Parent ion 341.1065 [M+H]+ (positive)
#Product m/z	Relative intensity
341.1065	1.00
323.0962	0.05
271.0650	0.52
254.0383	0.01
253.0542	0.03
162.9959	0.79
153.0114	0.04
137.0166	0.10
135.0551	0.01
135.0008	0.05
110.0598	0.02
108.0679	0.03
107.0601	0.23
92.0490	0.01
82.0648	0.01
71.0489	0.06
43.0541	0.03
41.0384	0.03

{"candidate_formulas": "C9H17F5N4O2S (0.0 ppm), C17H16N4O2S (-0.5 ppm), C12H11F3N8O (-4.6 ppm); 43 CHNOPSFCl formulas within 5 ppm", "formula": "C17H16N4O2S", "fragments": "323.0962 C17H15N4OS+, 271.0650 C13H11N4OS+, 162.9959 C7H3N2OS+, 137.0166 C6H5N2S+, 135.0008 C6H3N2S+, 107.0601 C6H7N2+, 71.0489 C4H7O+, 43.0541 C3H7+", "smiles": "CCCC(=O)Nc1ccc(NC(=O)c2ccc3nsnc3c2)cc1", "instrument": "Orbitrap ID-X", "collision_energy": "NCE 20/30/45/60 merged"}
